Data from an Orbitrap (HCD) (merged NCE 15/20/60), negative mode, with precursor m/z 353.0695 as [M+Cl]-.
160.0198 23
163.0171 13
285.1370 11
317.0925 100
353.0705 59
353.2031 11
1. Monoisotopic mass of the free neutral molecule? 318.0991
2. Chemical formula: C14H14F4N2O2
3. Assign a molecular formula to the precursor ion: C14H14ClF4N2O2-
4. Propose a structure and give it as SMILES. O=C1CCCC(C(=O)NCc2ccc(F)cc2C(F)(F)F)N1
